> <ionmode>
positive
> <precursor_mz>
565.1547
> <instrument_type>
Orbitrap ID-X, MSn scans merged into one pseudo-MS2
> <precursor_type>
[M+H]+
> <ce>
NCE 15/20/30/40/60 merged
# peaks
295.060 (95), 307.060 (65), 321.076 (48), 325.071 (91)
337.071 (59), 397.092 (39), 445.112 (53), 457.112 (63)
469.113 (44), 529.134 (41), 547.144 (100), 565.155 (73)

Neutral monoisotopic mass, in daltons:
564.1479
Which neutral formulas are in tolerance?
C26H28O14 (-0.9 ppm), C21H25N8O9P (-1.4 ppm), C23H29FO15 (-2.9 ppm), C29H18F6N6 (-4.1 ppm); 389 CHNOPSFCl formulas within 5 ppm
Elemental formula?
C26H28O14
Can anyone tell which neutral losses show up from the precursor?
H2O (water) to 547.144
Is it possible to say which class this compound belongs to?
Flavonoids / Flavonoid glycosides
In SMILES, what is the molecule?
C1(c2c(O)c(C3OC(CO)C(O)C(O)C3O)c(O)c3c(=O)cc(-c4ccc(O)cc4)oc23)OCC(O)C(O)C1O
Molecule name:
Vicenin 3
Organisms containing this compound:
Passiflora incarnata, Vitex polygama, among others
